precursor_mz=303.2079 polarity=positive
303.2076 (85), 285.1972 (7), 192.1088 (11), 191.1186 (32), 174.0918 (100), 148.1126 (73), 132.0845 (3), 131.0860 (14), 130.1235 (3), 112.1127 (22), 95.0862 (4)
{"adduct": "[M+H]+", "candidate_formulas": "C11H26N8S (+1.7 ppm), C17H31ClO2 (-2.1 ppm), C18H26N2O2 (+4.0 ppm), C13H24F2N6 (-8.0 ppm); 13 CHNOPSFCl formulas within 10 ppm", "formula": "C18H26N2O2", "precursor_ion": "C18H27N2O2+", "fragments": "191.1186 C11H15N2O+, 174.0918 C11H12NO+, 148.1126 C10H14N+", "smiles": "O=C(NC1CCCC1CCO)N1CCc2ccccc2CC1", "instrument": "Bruker timsTOF Pro 2", "collision_energy": "20 eV"}
